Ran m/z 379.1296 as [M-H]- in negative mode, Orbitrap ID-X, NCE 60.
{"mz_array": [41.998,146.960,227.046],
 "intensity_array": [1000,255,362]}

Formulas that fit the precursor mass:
C21H20N2O5 (-0.9 ppm), C17H16F4N6 (-1.0 ppm), C10H23ClF2N6O5 (-4.7 ppm); 58 CHNOPSFCl formulas within 5 ppm
Which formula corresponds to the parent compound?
C21H20N2O5
Identify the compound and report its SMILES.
CC1=C(C(=O)OCCc2ccccc2)C(c2ccc3c(c2)OCO3)NC(=O)N1
